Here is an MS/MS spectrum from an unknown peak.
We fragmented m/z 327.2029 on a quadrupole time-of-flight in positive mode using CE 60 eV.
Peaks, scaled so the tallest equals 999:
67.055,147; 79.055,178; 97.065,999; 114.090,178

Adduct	[M+H]+
Formula	C15H26N4O4
Smiles	CCC(COC)NC(=O)NC(c1nc(C)no1)C1CCOCC1
